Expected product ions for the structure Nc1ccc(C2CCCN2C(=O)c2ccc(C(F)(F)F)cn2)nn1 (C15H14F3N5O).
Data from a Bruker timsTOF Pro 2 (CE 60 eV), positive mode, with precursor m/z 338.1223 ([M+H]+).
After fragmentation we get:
                   mz    relative abundance
===========================================
              148.087                   249
              146.072                   179
              146.022                   254
              133.064                  1000
              132.060                    72
              131.061                   183
              121.077                    78
              106.052                    78
              104.050                   106
               94.065                    77
               80.050                    62
               77.039                    99
Ion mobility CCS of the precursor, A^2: 176.4
